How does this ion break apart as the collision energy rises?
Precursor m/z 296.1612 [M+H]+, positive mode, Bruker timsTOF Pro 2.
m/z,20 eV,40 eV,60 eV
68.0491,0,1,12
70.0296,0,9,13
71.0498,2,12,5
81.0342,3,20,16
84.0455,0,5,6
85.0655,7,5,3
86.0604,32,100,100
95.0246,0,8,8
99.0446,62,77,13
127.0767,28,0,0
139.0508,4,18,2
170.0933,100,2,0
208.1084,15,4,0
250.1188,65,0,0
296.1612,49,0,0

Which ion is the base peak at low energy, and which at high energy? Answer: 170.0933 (C7H12N3O2+) and 86.0604 (C4H8NO+), respectively.
What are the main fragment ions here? 250.1188 C12H16N3O3+, 208.1084 C10H14N3O2+, 170.0933 C7H12N3O2+, 139.0508 C6H7N2O2+, 127.0767 C7H11O2+, 99.0446 C5H7O2+, 86.0604 C4H8NO+, 81.0342 C5H5O+
Molecular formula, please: C14H21N3O4
Structure, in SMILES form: C1CN(C(=O)C2CC(OCC)C2)C(c2noc(C)n2)CO1
